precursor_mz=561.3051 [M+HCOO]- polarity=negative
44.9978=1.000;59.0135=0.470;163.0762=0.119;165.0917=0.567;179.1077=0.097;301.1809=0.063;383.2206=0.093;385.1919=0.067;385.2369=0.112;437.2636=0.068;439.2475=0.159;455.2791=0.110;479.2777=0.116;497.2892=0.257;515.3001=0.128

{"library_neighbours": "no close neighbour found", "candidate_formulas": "C18H42ClFN10O4 (+1.1 ppm), C26H48F4OS2 (-2.7 ppm), C24H37FN10O2 (-3.1 ppm), C30H44O7 (-3.5 ppm); 79 CHNOPSFCl formulas within 5 ppm", "formula": "C30H44O7", "rdbe": "9", "instrument": "Orbitrap ID-X", "collision_energy": "30% (normalized)"}
